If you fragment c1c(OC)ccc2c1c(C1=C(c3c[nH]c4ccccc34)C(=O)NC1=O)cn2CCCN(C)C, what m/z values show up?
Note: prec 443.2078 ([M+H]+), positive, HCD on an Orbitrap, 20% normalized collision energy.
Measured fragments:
intense:
443.2077
moderate:
58.0648 86.0959 152.0699 372.1343
